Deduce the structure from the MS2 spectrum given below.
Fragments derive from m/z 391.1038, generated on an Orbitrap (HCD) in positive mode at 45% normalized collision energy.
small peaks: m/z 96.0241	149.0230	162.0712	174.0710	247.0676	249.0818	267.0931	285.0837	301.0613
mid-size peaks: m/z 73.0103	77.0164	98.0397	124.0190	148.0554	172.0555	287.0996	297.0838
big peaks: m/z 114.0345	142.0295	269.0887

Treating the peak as [M+H]+ leaves a neutral of 391.1038 - 1.0073 = 390.0965 Da.
Only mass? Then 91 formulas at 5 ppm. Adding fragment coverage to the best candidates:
C9H18F3N8O2PS +0.5 ppm, 100%
C18H16F2N4O2S +0.8 ppm, 100%
C15H17F3N4O3S -2.1 ppm, 100%
Fragment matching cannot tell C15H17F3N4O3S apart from C18H16F2N4O2S; the correct formula is C18H16F2N4O2S (+0.8 ppm, RDBE 12).
Working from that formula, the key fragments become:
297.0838 C17H11F2N2O+, loss of CH6N2OS
287.0996 C16H13F2N2O+, loss of C2H4N2OS
269.0887 C16H11F2N2+, loss of C2H6N2O2S
172.0555 C11H7FN+, loss of C7H10FN3O2S
148.0554 C9H7FN+, loss of C9H10FN3O2S
124.0190 C6H3FNO+, loss of C12H14FN3OS
77.0164 CH5N2S+, loss of C17H12F2N2O2
Substructures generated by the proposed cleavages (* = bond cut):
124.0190 *C(=O)c1ccc(F)cn1
77.0164 *N=C(N)S*
What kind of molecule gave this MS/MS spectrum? Benzene and substituted derivatives / Anilides
Match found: C18H16F2N4O2S / NC1=NC2(c3cc(NC(=O)c4ccc(F)cn4)ccc3F)COCC2CS1
